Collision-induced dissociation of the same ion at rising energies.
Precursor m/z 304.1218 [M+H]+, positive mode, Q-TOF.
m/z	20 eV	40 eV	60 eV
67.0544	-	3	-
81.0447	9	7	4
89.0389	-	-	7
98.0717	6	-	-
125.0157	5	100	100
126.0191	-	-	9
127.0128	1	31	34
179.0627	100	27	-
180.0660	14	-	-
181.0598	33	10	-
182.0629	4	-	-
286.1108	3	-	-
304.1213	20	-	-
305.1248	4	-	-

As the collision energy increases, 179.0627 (C11H12Cl+) gives way to 125.0157 (C7H6Cl+) as the dominant ion.
Fragments	179.0627 C11H12Cl+; 125.0157 C7H6Cl+
Formula	C16H18ClN3O
Smiles	O=C(NCc1cc[nH]n1)C1(c2ccc(Cl)cc2)CCCC1
